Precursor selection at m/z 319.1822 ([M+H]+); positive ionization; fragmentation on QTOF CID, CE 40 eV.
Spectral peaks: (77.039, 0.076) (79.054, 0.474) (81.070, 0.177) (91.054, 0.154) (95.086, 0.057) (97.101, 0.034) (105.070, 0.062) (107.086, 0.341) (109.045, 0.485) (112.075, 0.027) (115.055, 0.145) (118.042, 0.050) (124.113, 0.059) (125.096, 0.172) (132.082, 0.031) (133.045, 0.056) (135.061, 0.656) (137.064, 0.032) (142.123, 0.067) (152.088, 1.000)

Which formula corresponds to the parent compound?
C18H23FN2O2
Compound:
3-[2-(3-fluorophenyl)cyclopropyl]-1-(octahydro-1-benzofuran-4-yl)urea
Compound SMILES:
C(=O)(NC1CC1c1cccc(F)c1)NC1CCCC2OCCC12
